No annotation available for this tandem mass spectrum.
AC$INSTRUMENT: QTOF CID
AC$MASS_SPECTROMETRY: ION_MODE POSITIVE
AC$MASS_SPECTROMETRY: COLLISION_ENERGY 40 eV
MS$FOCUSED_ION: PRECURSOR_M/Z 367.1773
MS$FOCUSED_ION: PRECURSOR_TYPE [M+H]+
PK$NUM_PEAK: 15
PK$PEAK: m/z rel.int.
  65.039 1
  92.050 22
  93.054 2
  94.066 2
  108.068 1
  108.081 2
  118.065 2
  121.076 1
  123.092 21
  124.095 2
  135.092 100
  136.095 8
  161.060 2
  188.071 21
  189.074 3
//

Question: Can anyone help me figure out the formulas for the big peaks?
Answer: 188.071 C11H10NO2+; 135.092 C8H11N2+; 92.050 C6H6N+
Question: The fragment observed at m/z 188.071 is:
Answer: C11H10NO2+
Question: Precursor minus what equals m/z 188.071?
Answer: C9H13N3O
Question: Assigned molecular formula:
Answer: C20H22N4O3
Question: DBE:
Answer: 12
Question: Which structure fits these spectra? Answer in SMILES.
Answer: c12ccc(C)cc1C(=O)N(C(C)C(=O)NCc1cccnc1N(C)C)C2=O
